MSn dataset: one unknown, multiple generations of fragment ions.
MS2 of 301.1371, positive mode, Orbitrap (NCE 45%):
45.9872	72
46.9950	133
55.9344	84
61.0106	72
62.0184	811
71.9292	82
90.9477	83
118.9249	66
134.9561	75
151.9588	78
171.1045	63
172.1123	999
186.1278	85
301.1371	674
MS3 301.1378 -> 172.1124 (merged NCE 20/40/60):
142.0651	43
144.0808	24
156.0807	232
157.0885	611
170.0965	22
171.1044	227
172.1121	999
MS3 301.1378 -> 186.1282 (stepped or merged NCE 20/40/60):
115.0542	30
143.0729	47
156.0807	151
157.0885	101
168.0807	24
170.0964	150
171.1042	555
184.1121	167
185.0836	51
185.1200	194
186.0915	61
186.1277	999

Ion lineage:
C17H21N2OS+ -(C5H7NOS)-> C12H14N+
1. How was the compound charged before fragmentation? [M+H]+
2. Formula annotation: C17H20N2OS
3. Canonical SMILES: CCc1ccc2nc(C)cc(C(=O)N3CCSCC3)c2c1
4. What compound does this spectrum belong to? 6-ETHYL-2-METHYL-4-(THIOMORPHOLINE-4-CARBONYL)QUINOLINE
